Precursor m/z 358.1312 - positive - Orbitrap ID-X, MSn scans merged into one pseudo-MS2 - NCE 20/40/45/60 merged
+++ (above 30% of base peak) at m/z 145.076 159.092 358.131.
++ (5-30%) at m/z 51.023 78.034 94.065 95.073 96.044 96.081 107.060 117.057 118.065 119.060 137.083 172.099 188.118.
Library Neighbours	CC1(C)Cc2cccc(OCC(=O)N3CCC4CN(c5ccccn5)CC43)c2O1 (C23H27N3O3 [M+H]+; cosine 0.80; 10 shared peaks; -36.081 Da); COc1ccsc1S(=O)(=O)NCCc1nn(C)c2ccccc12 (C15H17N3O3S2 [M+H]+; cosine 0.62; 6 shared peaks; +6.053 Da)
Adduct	[M+H]+
Neutral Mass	357.1244
Formula	C19H20ClN3O2
Smiles	O=C(COc1ccc(Cl)cc1)N1CCC2CN(c3ccccn3)CC21
Name	2-(4-chlorophenoxy)-1-[5-(pyridin-2-yl)-octahydropyrrolo[3,4-b]pyrrol-1-yl]ethan-1-one
